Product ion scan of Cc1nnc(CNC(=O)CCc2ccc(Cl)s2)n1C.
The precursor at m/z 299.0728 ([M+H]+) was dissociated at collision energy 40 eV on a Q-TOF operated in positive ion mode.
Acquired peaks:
138.0667  2 <C6H8N3O+> | 137.0060  8 <C7H5OS+>
130.9722  21 <C5H4ClS+> | 127.0984  50 <C5H11N4+>
125.0822  12 <C5H9N4+> | 110.0717  100 <C5H8N3+>
109.0110  3 <C6H5S+> | 98.0717  80 <C4H8N3+>
